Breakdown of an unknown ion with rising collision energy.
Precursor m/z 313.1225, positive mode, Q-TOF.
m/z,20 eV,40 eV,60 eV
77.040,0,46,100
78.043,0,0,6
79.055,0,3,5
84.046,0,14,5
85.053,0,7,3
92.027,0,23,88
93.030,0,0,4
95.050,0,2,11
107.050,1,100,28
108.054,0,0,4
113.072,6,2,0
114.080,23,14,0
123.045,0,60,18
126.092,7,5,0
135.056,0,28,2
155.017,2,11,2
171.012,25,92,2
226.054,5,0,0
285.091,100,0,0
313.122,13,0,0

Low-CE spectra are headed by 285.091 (C12H17N2O4S+); high-CE spectra are headed by 77.040 (C6H5+).
ADDUCT: [M+H]+
FORMULA: C14H20N2O4S
SMILES: COc1ccc(S(=O)(=O)N2CC(NC3CCOC3)C2)cc1
